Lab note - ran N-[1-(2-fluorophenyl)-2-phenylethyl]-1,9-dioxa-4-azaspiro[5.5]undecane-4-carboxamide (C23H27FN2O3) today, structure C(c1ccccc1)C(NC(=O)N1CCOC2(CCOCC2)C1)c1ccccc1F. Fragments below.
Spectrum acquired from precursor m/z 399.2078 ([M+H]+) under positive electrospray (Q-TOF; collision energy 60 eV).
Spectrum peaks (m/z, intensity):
ProductMz,Abundance,assignment
184.069,81.6,
183.061,50.9,
179.086,100.0,
178.078,89.6,
121.046,73.5,C8H6F+
103.055,51.8,
101.039,28.6,
97.065,28.2,C6H9O+
CCS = 192.2
